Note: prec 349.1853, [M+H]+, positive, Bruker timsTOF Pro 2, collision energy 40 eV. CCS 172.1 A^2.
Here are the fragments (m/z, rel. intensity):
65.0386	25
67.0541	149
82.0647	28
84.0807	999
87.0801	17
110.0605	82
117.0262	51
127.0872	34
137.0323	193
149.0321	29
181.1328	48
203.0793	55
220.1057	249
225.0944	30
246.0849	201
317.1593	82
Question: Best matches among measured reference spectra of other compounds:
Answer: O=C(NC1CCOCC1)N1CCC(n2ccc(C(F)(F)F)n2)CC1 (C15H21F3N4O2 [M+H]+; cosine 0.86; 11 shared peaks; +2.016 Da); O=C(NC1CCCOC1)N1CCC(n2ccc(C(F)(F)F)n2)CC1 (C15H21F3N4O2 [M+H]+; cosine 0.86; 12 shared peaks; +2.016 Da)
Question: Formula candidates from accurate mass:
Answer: C15H23F3N4O2 (+2.0 ppm), C17H29FO4S (+2.8 ppm), C14H29N4O2PS (+9.0 ppm); 44 CHNOPSFCl formulas within 10 ppm
Question: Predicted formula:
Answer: C15H23F3N4O2
Question: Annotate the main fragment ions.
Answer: 246.0849 C10H11F3N3O+, 220.1057 C9H13F3N3+, 84.0807 C5H10N+
Question: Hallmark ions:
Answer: 84.0807 = tetrahydropyridinium (piperidine type)
Question: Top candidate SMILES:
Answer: CCC(COC)NC(=O)N1CCC(n2ccc(C(F)(F)F)n2)CC1
